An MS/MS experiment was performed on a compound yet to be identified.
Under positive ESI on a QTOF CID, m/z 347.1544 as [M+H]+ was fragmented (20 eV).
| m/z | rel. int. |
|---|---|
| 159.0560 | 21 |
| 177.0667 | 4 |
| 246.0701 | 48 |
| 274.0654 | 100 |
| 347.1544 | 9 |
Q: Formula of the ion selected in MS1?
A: C17H23N4O2S+
Q: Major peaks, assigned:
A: 274.0654 C13H12N3O2S+, 246.0701 C12H12N3OS+, 159.0560 C9H7N2O+
Q: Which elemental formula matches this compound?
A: C17H22N4O2S
Q: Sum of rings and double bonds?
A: 9
Q: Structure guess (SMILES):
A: CCC(C)NC(=O)C1CSCN1C(=O)c1cn2ccc(C)cc2n1
